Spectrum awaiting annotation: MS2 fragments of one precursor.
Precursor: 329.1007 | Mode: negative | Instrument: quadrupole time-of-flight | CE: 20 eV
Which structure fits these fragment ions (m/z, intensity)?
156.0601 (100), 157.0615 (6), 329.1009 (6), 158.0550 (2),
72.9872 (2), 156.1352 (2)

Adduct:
[M-H]-
What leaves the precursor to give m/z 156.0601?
C6H5F2N3O
Assigned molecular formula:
C12H16F2N6OS
RDB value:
7
SMILES:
CC(C)Cc1nnc(NC(=O)Nc2cnn(CC(F)F)c2)s1
